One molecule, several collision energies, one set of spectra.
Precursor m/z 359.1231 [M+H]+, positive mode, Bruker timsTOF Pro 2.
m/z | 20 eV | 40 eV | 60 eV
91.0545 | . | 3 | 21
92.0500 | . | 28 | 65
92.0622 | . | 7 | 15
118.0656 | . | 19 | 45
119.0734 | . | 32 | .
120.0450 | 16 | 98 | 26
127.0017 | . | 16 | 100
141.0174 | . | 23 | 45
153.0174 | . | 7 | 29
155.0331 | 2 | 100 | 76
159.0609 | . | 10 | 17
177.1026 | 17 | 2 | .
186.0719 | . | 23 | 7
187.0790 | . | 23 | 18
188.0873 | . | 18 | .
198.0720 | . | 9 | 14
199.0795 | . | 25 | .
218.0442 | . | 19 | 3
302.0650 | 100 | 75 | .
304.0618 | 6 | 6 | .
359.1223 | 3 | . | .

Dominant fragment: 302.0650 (C16H13FNO2S+) at low energy, 127.0017 (C6H4FS+) at high energy.
Question: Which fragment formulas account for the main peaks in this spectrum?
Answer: 302.0650 C16H13FNO2S+; 177.1026 C10H13N2O+; 155.0331 C8H8FS+; 153.0174 C8H6FS+; 141.0174 C7H6FS+; 127.0017 C6H4FS+; 119.0734 C8H9N+; 118.0656 C8H8N+
Question: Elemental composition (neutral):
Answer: C19H19FN2O2S
Question: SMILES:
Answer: O=C(CCSc1ccccc1F)Nc1cccc(C(=O)NC2CC2)c1
